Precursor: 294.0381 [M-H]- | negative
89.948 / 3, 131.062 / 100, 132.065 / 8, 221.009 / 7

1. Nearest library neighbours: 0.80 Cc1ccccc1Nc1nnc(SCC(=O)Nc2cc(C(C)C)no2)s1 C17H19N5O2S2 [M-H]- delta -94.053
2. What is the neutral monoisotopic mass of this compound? 295.0449
3. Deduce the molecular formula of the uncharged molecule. C12H13N3O2S2
4. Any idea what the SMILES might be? COC(=O)CSc1nnc(Nc2cccc(C)c2)s1
5. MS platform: Bruker timsTOF Pro 2
6. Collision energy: 40 eV
7. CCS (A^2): 169.9
